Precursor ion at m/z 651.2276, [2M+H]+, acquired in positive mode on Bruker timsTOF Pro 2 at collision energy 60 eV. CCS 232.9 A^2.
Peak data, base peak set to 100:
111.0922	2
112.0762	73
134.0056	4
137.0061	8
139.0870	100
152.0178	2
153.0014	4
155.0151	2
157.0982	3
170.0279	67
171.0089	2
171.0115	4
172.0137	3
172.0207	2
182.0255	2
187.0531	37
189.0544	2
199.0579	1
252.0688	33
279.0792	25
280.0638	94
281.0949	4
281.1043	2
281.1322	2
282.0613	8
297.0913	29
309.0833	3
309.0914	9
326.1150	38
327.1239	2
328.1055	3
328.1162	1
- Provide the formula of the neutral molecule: C14H19N3O4S
- What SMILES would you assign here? CC1(C(=O)NCc2ccccc2S(N)(=O)=O)CCC(=O)NC1
